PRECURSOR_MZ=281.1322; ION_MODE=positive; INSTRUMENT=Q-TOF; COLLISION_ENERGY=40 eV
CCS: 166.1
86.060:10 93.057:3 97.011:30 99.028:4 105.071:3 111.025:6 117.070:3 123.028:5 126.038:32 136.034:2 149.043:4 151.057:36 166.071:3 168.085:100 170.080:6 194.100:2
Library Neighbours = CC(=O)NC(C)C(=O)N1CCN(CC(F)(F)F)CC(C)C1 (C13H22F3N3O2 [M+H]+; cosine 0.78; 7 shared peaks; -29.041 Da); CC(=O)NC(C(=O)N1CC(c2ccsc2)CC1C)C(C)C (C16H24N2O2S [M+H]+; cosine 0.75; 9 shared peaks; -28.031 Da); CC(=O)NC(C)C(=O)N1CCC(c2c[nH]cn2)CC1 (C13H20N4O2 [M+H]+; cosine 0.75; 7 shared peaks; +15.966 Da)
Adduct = [M+H]+
Candidate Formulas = C12H14F2N6 (+0.4 ppm), C14H20N2O2S (+1.3 ppm), C6H16F4N6O2 (-7.7 ppm); 24 CHNOPSFCl formulas within 10 ppm
Formula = C14H20N2O2S
Name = N-{1-[2-methyl-4-(thiophen-3-yl)pyrrolidin-1-yl]-1-oxopropan-2-yl}acetamide
Smiles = CC(=O)NC(C)C(=O)N1CC(c2ccsc2)CC1C
